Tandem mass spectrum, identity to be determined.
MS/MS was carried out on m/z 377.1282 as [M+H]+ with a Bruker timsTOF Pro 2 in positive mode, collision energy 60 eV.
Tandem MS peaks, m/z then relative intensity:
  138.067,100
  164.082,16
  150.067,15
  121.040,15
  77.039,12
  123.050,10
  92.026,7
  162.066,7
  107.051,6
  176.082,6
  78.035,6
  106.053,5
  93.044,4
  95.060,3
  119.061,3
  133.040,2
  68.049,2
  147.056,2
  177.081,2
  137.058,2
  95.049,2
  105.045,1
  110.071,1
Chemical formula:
C17H20N4O4S
Give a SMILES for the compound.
COc1ccc(S(=O)(=O)N2CCN(c3cc(C(N)=O)ccn3)CC2)cc1
